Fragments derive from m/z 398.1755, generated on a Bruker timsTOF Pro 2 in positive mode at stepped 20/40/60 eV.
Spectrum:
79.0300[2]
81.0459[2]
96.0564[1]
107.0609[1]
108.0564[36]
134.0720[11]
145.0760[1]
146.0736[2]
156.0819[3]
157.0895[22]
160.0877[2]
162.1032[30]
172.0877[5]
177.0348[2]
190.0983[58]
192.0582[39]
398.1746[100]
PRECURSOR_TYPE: [M+H]+. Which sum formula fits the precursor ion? C21H25ClN5O+. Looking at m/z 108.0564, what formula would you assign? C5H6N3+. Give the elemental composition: C21H24ClN5O. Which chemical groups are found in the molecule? amide, aniline nitrogen, benzene ring, indole, piperidine, aryl chloride. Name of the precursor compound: N-[2-(6-chloro-1-methyl-1H-indol-3-yl)ethyl]-1-(pyrazin-2-yl)piperidine-4-carboxamide. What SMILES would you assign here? c1cc(Cl)cc2c1c(CCNC(=O)C1CCN(c3cnccn3)CC1)cn2C.
